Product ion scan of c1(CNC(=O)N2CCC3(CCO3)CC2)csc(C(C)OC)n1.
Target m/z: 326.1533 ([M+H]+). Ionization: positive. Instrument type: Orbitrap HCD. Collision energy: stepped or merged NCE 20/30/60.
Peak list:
{"productMz": [167.0274, 124.0212, 199.0535, 128.1069, 70.9946, 142.0318, 42.0337, 59.0489, 110.0963, 81.0695, 156.0477, 56.0492, 326.1532, 98.0964, 79.0539, 91.0538], "intensity": [100, 75, 50, 49, 28, 13, 9, 8, 6, 4, 4, 4, 4, 4, 4, 3], "label": ["C7H7N2OS+", "C6H6NS+", "C8H11N2O2S+", "C7H14NO+", "", "C6H8NOS+", "C2H4N+", "C3H7O+", "C7H12N+", "C6H9+", "C7H10NOS+", "C3H6N+", "C15H24N3O3S+", "C6H12N+", "C6H7+", "C7H7+"]}
